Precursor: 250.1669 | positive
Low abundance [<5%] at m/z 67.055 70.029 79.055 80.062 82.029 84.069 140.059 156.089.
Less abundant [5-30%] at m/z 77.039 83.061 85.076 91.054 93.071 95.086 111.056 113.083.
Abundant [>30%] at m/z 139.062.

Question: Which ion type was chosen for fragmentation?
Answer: [M+H]+
Question: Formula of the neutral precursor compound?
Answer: C12H19N5O
Question: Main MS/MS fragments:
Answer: 139.062 C5H7N4O+; 113.083 C4H9N4+; 111.056 C5H7N2O+; 95.086 C7H11+; 93.071 C7H9+; 85.076 C4H9N2+; 83.061 C4H7N2+; 77.039 C6H5+
Question: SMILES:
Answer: Cc1c(NC(=O)NC2CC3(CCC3)C2)nnn1C
Question: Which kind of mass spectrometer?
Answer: Bruker timsTOF Pro 2
Question: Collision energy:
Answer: 40 eV
Question: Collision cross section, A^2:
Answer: 164.1
